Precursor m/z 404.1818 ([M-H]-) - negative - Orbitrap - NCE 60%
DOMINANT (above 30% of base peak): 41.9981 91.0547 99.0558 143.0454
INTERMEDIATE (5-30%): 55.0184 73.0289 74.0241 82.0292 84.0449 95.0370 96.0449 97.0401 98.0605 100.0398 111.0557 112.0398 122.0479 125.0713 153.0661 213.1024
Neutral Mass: 405.1900
Candidate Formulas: C13H30ClF2N7OS (+0.4 ppm), C20H27N3O6 (-2.2 ppm), C11H29F2N9OS2 (-3.4 ppm), C13H33ClN5O5P (-4.2 ppm), C12H28FN5O9 (+4.9 ppm); 50 CHNOPSFCl formulas within 5 ppm
Formula: C20H27N3O6
Fragments: 213.1024 C13H13N2O-, 143.0454 C5H7N2O3-, 100.0398 C4H6NO2-, 99.0558 C4H7N2O-, 97.0401 C4H5N2O-, 91.0547 C7H7-, 84.0449 C4H6NO-, 41.9981 CNO-
Diagnostic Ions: 41.9981 = cyanate
Groups: carboxylic acid; ester; amide; imide; secondary amine; urea; benzene ring
Smiles: O=C(C(C)NC(CCc1ccccc1)C(=O)OCC)N1C(=O)N(C)CC1C(=O)O
Name: imidapril
